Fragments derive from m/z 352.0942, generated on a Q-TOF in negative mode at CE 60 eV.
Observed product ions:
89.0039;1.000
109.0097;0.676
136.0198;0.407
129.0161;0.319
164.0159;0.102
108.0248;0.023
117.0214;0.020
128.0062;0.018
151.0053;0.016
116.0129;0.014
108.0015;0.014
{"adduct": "[M-H]-", "neutral_mass": "353.1010", "precursor_ion": "C16H16F2N3O2S-", "formula": "C16H17F2N3O2S", "rdbe": "9", "smiles": "O=C(NCCc1csc(N2CCCC2)n1)c1c(F)ccc(O)c1F"}
